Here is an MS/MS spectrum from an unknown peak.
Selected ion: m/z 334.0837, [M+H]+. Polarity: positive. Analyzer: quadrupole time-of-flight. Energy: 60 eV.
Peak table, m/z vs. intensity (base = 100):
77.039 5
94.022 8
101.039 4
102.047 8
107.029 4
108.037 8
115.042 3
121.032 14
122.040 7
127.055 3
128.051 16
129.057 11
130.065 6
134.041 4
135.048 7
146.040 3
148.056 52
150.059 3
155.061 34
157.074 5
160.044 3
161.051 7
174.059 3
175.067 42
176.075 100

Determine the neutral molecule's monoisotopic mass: 333.0759. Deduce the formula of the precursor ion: C13H15F3N3O2S+. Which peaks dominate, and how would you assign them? 175.067 C10H8FN2+, 161.051 C9H6FN2+, 157.074 C10H9N2+, 155.061 C10H7N2+, 77.039 C6H5+. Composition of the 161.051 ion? C9H6FN2+. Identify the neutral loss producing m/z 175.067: C3H7F2NO2S. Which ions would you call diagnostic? 77.039 = phenyl. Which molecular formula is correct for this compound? C13H14F3N3O2S. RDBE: 7. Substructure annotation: sulfonamide, benzene ring, pyrazole, aryl fluoride. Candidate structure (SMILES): Cc1cnn(-c2ccc(S(=O)(=O)N(C)CC(F)F)cc2F)c1.
